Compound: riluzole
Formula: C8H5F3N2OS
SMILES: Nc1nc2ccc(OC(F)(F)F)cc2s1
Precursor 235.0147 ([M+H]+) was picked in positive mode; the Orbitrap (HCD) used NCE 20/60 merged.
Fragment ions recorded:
235.0145 ... 100
138.0243 ... 20
166.0193 ... 16
164.0315 ... 8
150.0243 ... 7
122.0056 ... 5
208.0036 ... 5
127.0010 ... 4
